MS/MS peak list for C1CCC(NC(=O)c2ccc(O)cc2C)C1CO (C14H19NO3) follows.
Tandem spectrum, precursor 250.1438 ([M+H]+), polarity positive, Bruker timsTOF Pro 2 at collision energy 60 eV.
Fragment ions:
mz,intensity,formula
77.039,100,C6H5+
79.055,21,C6H7+
81.070,9,C6H9+
107.049,76,C7H7O+
135.044,21,C8H7O2+
